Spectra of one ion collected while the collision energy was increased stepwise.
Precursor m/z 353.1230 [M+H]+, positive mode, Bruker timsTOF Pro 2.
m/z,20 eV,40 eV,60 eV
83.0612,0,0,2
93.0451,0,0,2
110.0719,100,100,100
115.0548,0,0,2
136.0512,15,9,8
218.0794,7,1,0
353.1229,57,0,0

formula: C16H15F3N4O2
smiles: Cc1nnccc1NC(=O)NC1(c2cccc(OC(F)(F)F)c2)CC1
